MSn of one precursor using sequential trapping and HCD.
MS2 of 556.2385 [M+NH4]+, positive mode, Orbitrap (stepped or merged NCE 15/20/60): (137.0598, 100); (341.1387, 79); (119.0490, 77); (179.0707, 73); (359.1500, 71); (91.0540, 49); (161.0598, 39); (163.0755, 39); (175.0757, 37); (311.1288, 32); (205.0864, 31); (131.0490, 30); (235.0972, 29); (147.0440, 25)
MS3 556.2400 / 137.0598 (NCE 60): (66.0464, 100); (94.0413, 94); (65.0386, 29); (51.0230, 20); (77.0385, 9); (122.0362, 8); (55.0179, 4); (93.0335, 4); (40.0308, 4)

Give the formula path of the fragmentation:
C26H38NO12+, minus C18H29NO10 gives C8H9O2+
Formula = C26H34O12
Smiles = COc1ccc(C(OC2OC(CO)C(O)C(O)C2O)C(CO)Oc2ccc(C=CCO)cc2OC)cc1O
